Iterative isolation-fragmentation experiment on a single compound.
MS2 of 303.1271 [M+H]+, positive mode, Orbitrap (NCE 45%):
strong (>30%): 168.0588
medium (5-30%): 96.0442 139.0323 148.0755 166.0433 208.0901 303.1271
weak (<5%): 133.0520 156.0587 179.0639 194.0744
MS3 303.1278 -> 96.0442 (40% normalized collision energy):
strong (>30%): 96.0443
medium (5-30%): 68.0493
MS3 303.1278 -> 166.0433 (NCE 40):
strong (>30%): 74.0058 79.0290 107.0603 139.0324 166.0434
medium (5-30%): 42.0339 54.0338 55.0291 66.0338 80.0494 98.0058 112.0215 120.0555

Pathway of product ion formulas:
C15H19N4OS+ -(C10H13N3S)-> C5H6NO+
C15H19N4OS+ -(C8H11NO)-> C7H8N3S+
{"formula": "C15H18N4OS", "smiles": "c1(N2CC(COc3cccnc3)C2)cc(C)nc(SC)n1"}
